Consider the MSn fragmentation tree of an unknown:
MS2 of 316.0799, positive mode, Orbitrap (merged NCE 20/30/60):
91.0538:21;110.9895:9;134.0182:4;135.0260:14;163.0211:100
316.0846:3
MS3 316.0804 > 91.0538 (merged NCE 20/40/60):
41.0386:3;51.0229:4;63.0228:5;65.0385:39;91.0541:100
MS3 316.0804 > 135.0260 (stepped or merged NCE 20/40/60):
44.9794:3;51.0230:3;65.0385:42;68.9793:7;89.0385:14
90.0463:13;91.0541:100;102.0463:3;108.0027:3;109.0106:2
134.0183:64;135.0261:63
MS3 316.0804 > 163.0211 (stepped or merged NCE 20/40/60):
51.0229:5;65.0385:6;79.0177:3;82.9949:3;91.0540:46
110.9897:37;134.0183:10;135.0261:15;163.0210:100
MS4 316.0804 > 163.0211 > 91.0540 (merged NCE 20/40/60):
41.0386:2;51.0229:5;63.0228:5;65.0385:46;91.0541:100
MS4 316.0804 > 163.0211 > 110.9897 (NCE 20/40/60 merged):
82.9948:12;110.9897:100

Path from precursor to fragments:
C17H15FNO2S+ -(C10H8FNO2S)-> C7H7+
C17H15FNO2S+ -(C9H8FNO2)-> C8H7S+
C17H15FNO2S+ -(C8H8FNO)-> C9H7OS+ -(C2OS)-> C7H7+
C17H15FNO2S+ -(C8H8FNO)-> C9H7OS+ -(C4H4)-> C5H3OS+
{"adduct": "[M+H]+", "formula": "C17H14FNO2S", "smiles": "O=C(Cc1ccc(F)cc1)NCc1ccc(-c2cccs2)o1"}
